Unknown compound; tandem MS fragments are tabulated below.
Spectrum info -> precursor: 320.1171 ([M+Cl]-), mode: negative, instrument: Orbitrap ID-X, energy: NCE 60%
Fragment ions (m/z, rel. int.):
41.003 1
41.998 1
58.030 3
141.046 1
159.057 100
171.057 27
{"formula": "C16H19N3O2", "smiles": "c1(=O)[nH]c(CCCC(=O)NC2CC2C)nc2ccccc12"}
